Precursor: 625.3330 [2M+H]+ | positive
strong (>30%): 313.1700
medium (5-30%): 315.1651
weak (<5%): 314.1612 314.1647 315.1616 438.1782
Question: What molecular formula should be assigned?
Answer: C14H24N4O2S
Question: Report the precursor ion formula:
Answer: C28H49N8O4S2+
Question: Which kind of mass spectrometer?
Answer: Bruker timsTOF Pro 2
Question: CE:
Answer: 20 eV
Question: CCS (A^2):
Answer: 238.0
